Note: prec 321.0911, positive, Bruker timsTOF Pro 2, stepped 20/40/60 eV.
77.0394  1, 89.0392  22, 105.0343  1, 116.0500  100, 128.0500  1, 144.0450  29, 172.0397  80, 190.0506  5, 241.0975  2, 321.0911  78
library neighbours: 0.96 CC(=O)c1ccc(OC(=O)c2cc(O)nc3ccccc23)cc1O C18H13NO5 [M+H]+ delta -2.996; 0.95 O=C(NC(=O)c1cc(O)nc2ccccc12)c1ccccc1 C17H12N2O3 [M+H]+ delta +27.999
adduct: [M+H]+
formula: C15H16N2O4S
fragments: 172.0397 C10H6NO2+, 144.0450 C9H6NO+, 116.0500 C8H6N+
smiles: c1(C(=O)N2CCC(S(C)(=O)=O)C2)coc(-c2ccccc2)n1
